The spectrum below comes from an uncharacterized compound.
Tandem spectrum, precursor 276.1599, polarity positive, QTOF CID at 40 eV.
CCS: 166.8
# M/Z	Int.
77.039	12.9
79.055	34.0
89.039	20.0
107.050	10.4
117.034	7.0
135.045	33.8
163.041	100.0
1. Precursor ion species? [M+H]+
2. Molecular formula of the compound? C16H21NO3
3. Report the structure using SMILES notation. CC(C)CC1(NC(=O)c2cccc(CC(=O)O)c2)CC1
